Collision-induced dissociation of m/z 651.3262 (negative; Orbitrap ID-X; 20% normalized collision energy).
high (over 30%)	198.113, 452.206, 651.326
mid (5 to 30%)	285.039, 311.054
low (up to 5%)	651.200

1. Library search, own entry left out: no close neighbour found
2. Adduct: [M-H]-
3. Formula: C36H48N2O9
4. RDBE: 14
5. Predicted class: Organic acids and derivatives > Carboxylic acids and derivatives
6. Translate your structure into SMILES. C12=CC(=O)C(O)=C(CCC=C(C)C(O)C(C)C(OC(=O)C(C)NC(=O)C3CCCCC3)CC=CC=CC=CC(OC)CC(=O)N1)C2=O
7. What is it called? Hydroxymycotrienin A
